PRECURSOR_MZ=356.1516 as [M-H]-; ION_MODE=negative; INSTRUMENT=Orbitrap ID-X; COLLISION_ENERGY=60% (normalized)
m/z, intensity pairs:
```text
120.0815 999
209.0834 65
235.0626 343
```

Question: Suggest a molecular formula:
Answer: C21H19N5O
Question: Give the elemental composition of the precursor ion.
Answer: C21H18N5O-
Question: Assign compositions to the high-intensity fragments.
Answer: 235.0626 C13H7N4O-, 209.0834 C12H9N4-, 120.0815 C8H10N-
Question: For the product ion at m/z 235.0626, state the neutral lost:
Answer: C8H11N
Question: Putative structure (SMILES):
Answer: Cc1ccc(NC(=O)Nc2c(-c3ccncc3)nc3ccccn23)cc1C
Question: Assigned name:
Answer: 1-(3,4-DIMETHYLPHENYL)-3-[2-(PYRIDIN-4-YL)IMIDAZO[1,2-A]PYRIDIN-3-YL]UREA
